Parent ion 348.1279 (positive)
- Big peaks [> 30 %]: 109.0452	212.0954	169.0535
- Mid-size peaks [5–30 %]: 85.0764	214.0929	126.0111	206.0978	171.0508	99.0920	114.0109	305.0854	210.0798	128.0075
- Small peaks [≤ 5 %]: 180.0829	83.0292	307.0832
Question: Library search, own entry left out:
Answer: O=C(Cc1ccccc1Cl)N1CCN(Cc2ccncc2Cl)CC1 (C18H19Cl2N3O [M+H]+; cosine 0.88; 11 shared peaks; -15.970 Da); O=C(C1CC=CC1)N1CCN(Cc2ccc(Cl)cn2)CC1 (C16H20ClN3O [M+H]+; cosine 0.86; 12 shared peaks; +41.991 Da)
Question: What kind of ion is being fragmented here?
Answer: [M+H]+
Question: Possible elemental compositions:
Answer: C18H19ClFN3O (+1.6 ppm), C9H26N5O3PS2 (-2.4 ppm), C15H19F2NO6 (+7.4 ppm), C11H24ClFN3O4P (+8.4 ppm), C9H23Cl2N7O3 (-9.6 ppm); 68 CHNOPSFCl formulas within 10 ppm
Question: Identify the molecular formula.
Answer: C18H19ClFN3O
Question: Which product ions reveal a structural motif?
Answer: 109.0452 = fluorobenzyl
Question: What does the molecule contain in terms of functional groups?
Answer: amide; tertiary amine; benzene ring; pyridine; piperazine; aryl fluoride; aryl chloride
Question: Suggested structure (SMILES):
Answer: O=C(Cc1cccc(F)c1)N1CCN(Cc2ccncc2Cl)CC1
Question: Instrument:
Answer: Bruker timsTOF Pro 2
Question: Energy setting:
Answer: 40 eV
Question: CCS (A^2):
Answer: 178.4
